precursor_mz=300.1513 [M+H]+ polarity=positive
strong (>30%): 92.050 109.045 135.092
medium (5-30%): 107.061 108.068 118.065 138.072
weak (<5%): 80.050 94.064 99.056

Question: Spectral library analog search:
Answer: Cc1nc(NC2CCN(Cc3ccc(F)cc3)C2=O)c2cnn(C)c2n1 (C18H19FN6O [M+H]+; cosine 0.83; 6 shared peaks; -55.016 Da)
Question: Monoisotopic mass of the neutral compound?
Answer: 299.1434
Question: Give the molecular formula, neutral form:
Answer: C17H18FN3O
Question: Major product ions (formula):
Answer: 135.092 C8H11N2+, 109.045 C7H6F+, 108.068 C6H8N2+, 107.061 C6H7N2+, 92.050 C6H6N+
Question: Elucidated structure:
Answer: O=C1C(NCc2ccccn2)CCN1Cc1ccc(F)cc1
Question: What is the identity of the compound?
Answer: 1-[(4-fluorophenyl)methyl]-3-{[(pyridin-2-yl)methyl]amino}pyrrolidin-2-one
Question: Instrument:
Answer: Bruker timsTOF Pro 2
Question: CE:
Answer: 40 eV
Question: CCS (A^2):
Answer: 169.7
